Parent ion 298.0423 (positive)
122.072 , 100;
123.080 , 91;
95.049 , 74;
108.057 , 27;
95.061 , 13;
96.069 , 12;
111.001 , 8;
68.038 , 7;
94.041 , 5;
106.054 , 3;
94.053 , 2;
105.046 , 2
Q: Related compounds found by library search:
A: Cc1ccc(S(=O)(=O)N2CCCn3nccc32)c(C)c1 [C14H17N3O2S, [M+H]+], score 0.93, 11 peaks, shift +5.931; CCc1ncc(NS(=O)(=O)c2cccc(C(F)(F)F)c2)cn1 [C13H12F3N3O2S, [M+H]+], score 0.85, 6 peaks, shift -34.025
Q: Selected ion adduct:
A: [M+H]+
Q: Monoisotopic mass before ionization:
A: 297.0339
Q: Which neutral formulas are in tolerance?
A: C15H5F2N3O2 (+0.1 ppm), C10H11N5O2S2 (-1.3 ppm), C12H6F3N3O3 (-3.7 ppm), C12H12ClN3O2S (+3.9 ppm), C10H8FN5O3S (+6.2 ppm); 61 CHNOPSFCl formulas within 10 ppm
Q: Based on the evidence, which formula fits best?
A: C12H12ClN3O2S
Q: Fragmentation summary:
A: 122.072 C6H8N3+, 96.069 C5H8N2+, 95.061 C5H7N2+, 68.038 C3H4N2+
Q: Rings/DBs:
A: 8
Q: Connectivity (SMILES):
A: C1CCN(S(=O)(=O)c2cccc(Cl)c2)c2ccnn21
Q: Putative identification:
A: 4-(3-chlorobenzenesulfonyl)-4H,5H,6H,7H-pyrazolo[1,5-a]pyrimidine
Q: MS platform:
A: Bruker timsTOF Pro 2
Q: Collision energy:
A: 40 eV
